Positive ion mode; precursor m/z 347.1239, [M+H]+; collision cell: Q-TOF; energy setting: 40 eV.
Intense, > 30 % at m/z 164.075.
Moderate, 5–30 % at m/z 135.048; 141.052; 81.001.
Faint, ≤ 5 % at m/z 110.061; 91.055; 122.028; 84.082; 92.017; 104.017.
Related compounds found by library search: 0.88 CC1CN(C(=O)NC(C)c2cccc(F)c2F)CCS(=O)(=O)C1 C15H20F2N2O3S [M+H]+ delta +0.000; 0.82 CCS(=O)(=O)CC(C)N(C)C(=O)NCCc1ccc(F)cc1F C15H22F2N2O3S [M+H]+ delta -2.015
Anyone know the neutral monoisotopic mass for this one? 346.1163
Formulas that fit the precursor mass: C15H20F2N2O3S (+1.0 ppm), C10H18N8O4S (-1.6 ppm), C26H15F (+2.4 ppm), C15H23O7P (-4.4 ppm); 88 CHNOPSFCl formulas within 10 ppm
So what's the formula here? C15H20F2N2O3S
Give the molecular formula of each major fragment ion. 164.075 C6H14NO2S+, 141.052 C8H7F2+, 135.048 C5H11O2S+
2D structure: CC1CN(C(=O)NCc2ccc(C(F)F)cc2)CCS(=O)(=O)C1
Record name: N-{[4-(difluoromethyl)phenyl]methyl}-6-methyl-1,1-dioxo-1lambda6,4-thiazepane-4-carboxamide
